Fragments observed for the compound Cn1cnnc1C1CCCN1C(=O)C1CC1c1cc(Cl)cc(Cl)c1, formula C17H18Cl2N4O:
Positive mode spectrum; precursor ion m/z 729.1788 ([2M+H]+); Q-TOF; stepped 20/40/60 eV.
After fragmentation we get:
strong (>30%): 365.0934 [C17H19Cl2N4O+]
medium (5-30%): 84.0554 [C3H6N3+]
weak (<5%): 70.0635 [C4H8N+] 153.1117 [C7H13N4+] 282.0457 [C14H14Cl2NO+]
CCS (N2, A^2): 252.5
